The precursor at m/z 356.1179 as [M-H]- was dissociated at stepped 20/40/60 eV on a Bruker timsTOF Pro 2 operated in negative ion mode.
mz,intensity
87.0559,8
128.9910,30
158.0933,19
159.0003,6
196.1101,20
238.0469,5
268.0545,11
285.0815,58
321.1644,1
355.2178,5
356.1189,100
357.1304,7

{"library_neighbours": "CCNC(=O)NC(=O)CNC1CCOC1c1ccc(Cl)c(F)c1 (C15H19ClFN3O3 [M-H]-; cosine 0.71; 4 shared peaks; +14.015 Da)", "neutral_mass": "357.1255", "candidate_formulas": "C16H21ClFN3O3 (-1.0 ppm), C14H26ClFNO4P (-5.7 ppm), C10H21F2N7OS2 (+9.7 ppm); 73 CHNOPSFCl formulas within 10 ppm", "formula": "C16H21ClFN3O3", "fragments": "285.0815 C13H15ClFN2O2-, 158.0933 C6H12N3O2-, 128.9910 C6H3ClF-", "rdbe": "7", "smiles": "CCNC(=O)NC(=O)C(C)NC1CCOC1c1ccc(Cl)c(F)c1", "name": "rac-1-(2-{[(2R,3S)-2-(4-chloro-3-fluorophenyl)oxolan-3-yl]amino}propanoyl)-3-ethylurea"}
